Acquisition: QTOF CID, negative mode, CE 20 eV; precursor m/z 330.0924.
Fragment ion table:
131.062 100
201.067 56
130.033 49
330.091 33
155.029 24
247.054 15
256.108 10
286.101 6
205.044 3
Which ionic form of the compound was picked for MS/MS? [M-H]-. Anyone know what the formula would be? C16H17N3O3S. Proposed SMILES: Cc1ccccc1-n1c(SCC(=O)NC2CC2)nc(O)cc1=O.
